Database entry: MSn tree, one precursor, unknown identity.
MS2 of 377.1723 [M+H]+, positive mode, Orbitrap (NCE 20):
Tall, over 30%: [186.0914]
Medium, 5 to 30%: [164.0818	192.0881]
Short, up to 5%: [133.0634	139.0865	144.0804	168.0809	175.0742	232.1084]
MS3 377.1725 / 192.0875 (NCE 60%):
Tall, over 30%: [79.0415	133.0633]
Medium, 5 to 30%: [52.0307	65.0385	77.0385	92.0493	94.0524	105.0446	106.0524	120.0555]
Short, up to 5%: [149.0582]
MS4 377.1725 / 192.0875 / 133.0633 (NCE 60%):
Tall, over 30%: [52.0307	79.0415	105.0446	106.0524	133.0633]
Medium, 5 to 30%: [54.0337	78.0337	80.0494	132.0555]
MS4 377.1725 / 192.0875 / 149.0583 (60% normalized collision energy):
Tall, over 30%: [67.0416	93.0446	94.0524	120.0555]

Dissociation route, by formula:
C20H21N6O2+, minus C12H11NO gives C8H10N5O+, minus CH3N2 gives C7H7N3O+
{"formula": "C20H20N6O2", "smiles": "COc1ccc(NC(=O)CCCc2c[nH]c3ccccc23)cc1-n1cnnn1"}
